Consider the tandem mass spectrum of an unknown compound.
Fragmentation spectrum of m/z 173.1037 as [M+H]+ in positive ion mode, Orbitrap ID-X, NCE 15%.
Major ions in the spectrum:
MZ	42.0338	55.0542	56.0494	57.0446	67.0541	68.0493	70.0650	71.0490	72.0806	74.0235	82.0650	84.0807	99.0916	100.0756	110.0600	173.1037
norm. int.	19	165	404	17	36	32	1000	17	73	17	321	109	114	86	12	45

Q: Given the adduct [M+H]+, what is the neutral mass? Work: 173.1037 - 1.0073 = 172.0964 Da.
Only C6H12N4O2 is consistent with the accurate mass at 5 ppm (+2.3 ppm, RDBE 3).
Explaining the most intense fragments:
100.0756 C5H10NO+, loss of CH3N3O
84.0807 C5H10N+, loss of CH3N3O2
82.0650 C5H8N+, loss of CH5N3O2
72.0806 C4H10N+, loss of C2H3N3O2
70.0650 C4H8N+, loss of C2H5N3O2
56.0494 C3H6N+, loss of C3H7N3O2
55.0542 C4H7+, loss of C2H6N4O2
Q: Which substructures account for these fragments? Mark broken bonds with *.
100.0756 *CCCC(N)C(*)=O
84.0807 *CCCCC(*)N
82.0650 *CCCCC(*)N
72.0806 *CCCC(*)N
Answer: azidonorleucine; C6H12N4O2; C(=O)(O)C(N)CCCCN=[N+]=[N-]
